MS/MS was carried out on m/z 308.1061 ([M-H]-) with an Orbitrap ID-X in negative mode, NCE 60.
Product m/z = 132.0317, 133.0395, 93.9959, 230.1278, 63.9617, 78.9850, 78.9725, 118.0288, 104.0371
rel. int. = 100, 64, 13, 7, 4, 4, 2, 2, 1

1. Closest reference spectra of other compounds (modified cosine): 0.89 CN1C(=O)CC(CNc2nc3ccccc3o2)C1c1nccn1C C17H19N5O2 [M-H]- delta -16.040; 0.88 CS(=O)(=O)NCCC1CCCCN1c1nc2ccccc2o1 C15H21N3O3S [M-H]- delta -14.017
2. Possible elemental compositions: C9H19F4N3O2S (-0.1 ppm), C11H17F2N3O5 (-0.8 ppm), C17H15F4N (-2.2 ppm), C14H19N3O3S (-4.3 ppm); 20 CHNOPSFCl formulas within 5 ppm
3. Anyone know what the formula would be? C14H19N3O3S
4. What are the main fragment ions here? 230.1278 C13H16N3O-, 133.0395 C7H5N2O-, 132.0317 C7H4N2O-, 93.9959 CH4NO2S-, 63.9617 O2S-
5. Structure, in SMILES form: n1c(NCC2CCN(S(C)(=O)=O)CC2)oc2ccccc12
